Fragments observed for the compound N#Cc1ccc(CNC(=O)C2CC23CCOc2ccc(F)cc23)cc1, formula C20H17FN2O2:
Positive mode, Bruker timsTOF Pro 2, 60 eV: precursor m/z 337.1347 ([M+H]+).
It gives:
strong (>30%): 116.050 89.039
medium (5-30%): 149.041 [C9H6FO+] 133.046 [C9H6F+] 95.030 [C6H4F+] 162.048 [C10H7FO+] 109.046 [C7H6F+]
weak (<5%): 175.057 [C11H8FO+]
